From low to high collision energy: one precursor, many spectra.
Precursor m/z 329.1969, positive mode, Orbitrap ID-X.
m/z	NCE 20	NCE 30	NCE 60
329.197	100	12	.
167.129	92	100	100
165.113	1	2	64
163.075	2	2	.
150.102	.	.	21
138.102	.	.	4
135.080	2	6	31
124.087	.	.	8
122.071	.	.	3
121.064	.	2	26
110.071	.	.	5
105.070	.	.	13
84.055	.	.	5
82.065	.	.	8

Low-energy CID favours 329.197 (C18H25N4O2+), whereas high-energy CID favours 167.129 (C8H15N4+).
Q: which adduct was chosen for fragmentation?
[M+H]+
Assigned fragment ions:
167.129 C8H15N4+; 165.113 C8H13N4+; 150.102 C8H12N3+; 135.080 C9H11O+; 121.064 C8H9O+; 105.070 C8H9+
Which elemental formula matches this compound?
C18H24N4O2
What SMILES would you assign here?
COc1cccc(CCC(=O)N2CCC(c3n[nH]c(C)n3)CC2)c1
Identity:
3-(3-METHOXYPHENYL)-1-[4-(5-METHYL-4H-1,2,4-TRIAZOL-3-YL)PIPERIDIN-1-YL]PROPAN-1-ONE
